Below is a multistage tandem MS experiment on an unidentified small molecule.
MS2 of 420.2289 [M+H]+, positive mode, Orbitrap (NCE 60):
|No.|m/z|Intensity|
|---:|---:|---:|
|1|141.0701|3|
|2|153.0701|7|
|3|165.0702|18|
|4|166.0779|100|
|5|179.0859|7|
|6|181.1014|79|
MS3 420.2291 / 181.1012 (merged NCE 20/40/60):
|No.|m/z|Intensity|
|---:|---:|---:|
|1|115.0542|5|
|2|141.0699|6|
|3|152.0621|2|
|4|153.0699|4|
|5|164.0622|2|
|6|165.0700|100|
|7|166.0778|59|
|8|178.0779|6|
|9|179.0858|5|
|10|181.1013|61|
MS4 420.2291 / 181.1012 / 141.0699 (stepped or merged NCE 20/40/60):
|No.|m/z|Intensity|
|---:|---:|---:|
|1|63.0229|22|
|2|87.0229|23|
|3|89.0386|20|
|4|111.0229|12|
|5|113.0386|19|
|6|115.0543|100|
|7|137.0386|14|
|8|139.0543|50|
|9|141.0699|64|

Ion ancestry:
C25H30N3O3+, minus C11H17N3O3 gives C14H13+, minus C3H4 gives C11H9+
{"formula": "C25H29N3O3", "class": "Benzenoids > Benzene and substituted derivatives > Biphenyls and derivatives", "smiles": "COc1nc(OCc2cccc(-c3ccccc3)c2C)ccc1CNCCNC(C)=O"}
